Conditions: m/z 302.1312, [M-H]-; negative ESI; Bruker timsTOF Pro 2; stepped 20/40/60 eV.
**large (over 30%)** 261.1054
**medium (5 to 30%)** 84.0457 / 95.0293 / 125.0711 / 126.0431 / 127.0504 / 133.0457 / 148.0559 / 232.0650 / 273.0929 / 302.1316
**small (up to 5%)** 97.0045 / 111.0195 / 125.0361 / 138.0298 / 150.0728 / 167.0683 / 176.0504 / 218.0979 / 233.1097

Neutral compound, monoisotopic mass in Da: 303.1383
Formula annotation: C16H18FN3O2
Formula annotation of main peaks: 273.0929 C14H12FN3O2-, 261.1054 C14H14FN2O2-, 232.0650 C12H9FN2O2-, 148.0559 C9H7FN-, 133.0457 C9H6F-, 126.0431 C5H6N2O2-, 125.0711 C6H9N2O-, 84.0457 C4H6NO-
How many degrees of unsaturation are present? 9
2D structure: CCc1onc(C)c1NC(=O)NC1CCc2cc(F)ccc21
Compound: 3-(5-ethyl-3-methyl-1,2-oxazol-4-yl)-1-(5-fluoro-2,3-dihydro-1H-inden-1-yl)urea
